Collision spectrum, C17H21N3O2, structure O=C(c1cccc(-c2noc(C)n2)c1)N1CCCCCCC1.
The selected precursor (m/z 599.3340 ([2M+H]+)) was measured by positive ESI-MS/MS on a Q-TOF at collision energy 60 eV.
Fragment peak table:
m/z	rel. int.
140.107	2
145.040	9
162.066	2
187.051	66
258.161	51
300.172	100
Collision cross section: 229.1
